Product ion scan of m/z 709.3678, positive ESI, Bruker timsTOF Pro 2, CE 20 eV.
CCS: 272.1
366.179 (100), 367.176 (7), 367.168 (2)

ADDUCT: [2M+Na]+
FORMULA: C19H25N3O3
FRAGMENTS: 366.179 C19H25N3NaO3+
